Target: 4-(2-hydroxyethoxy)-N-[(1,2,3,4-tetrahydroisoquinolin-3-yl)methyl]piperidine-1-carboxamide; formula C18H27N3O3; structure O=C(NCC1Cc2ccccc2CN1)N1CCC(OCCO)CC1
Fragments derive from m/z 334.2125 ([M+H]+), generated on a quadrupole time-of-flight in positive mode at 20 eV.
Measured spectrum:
s above 30% of base peak: [146.118 [C7H16NO2+],189.103 [C11H13N2O+],334.213 [C18H28N3O3+]]
m 5-30%: [84.081 [C5H10N+]]
w below 5%: [105.071 [C8H9+]]
